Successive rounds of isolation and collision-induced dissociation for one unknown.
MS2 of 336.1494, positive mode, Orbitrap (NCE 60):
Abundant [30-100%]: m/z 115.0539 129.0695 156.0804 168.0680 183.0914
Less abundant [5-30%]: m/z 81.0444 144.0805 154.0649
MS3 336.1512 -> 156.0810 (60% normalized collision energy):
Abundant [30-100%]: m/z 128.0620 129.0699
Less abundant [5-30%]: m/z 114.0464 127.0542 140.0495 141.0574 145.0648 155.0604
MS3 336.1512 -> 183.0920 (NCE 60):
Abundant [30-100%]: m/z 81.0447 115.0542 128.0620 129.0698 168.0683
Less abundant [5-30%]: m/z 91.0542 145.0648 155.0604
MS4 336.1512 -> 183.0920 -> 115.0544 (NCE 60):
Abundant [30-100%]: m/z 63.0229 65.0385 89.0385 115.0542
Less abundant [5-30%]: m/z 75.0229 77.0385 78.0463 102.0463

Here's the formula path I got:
C20H19FN3O+ -(C9H9FN2O)-> C11H10N+
C20H19FN3O+ -(C8H8FNO)-> C12H11N2+ -(C3H4N2)-> C9H7+
Adduct: [M+H]+
Formula: C20H18FN3O
Name: 2-(2-FLUOROPHENYL)-1-{4-PHENYL-1H,4H,5H,6H,7H-IMIDAZO[4,5-C]PYRIDIN-5-YL}ETHAN-1-ONE
Smiles: c1ccc(C2c3nc[nH]c3CCN2C(=O)Cc2ccccc2F)cc1
